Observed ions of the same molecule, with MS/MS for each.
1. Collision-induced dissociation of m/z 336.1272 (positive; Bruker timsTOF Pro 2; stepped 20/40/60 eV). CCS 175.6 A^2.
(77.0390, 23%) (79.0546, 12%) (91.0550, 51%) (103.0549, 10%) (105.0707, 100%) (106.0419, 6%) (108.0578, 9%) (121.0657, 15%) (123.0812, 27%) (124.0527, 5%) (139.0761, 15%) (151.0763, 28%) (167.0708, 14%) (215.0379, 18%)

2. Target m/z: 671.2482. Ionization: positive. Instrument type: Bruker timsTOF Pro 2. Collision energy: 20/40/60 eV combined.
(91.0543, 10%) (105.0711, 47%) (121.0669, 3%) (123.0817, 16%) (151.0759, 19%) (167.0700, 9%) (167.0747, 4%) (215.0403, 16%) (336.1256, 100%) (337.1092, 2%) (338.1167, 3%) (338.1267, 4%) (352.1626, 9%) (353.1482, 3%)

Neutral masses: 335.1199 from 336.1272 as [M+H]+, 335.1205 from 671.2482 as [2M+H]+.
FORMULA: C17H21NO4S
FRAGMENTS: from the [M+H]+ precursor, 151.0763 C9H11O2+, 123.0812 C8H11O+, 105.0707 C8H9+, 91.0550 C7H7+, 77.0390 C6H5+
SMILES: c1(OC)cc(C)c(OC)cc1S(=O)(=O)NCCc1ccccc1
